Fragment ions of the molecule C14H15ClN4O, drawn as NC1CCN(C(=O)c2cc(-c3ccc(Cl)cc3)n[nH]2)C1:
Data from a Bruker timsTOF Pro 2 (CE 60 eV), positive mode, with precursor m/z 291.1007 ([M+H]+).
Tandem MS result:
205.0171 18, 177.0223 6, 150.0113 100, 149.0159 13
138.0108 2, 123.0007 24, 115.0422 3, 114.0473 8
114.0347 5, 112.0078 3, 111.0004 9
